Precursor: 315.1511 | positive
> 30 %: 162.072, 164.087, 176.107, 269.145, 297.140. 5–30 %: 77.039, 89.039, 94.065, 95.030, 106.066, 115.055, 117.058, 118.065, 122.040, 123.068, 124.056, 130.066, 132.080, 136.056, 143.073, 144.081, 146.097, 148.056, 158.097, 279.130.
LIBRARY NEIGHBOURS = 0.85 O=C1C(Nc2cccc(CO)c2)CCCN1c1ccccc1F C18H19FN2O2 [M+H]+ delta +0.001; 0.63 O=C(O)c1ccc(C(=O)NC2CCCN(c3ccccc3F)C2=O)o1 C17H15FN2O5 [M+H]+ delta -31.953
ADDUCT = [M+H]+
CANDIDATE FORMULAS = C13H22F4N2S (-0.5 ppm), C12H25Cl2FN4 (-0.7 ppm), C12H27ClN2O3S (+2.3 ppm), C18H19FN2O2 (+2.4 ppm), C15H23FN2O2S (-8.3 ppm); 40 CHNOPSFCl formulas within 10 ppm
FORMULA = C18H19FN2O2
FRAGMENTS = 297.140 C18H18FN2O+; 269.145 C17H18FN2+; 176.107 C11H14NO+; 164.087 C10H11FN+; 162.072 C10H9FN+
GROUPS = lactam, alcohol, aniline nitrogen, benzene ring, aryl fluoride
SMILES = O=C1C(Nc2cccc(CO)c2)CCCN1c1cccc(F)c1
INSTRUMENT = Bruker timsTOF Pro 2
COLLISION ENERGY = 20/40/60 eV combined
CCS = 178.1
